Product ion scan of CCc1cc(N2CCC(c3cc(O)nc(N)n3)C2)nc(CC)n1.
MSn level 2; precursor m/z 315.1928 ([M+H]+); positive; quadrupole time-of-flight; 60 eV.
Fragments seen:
strong (>30%): 121.076 122.061 135.093 152.118 164.119 228.150 230.166 231.163
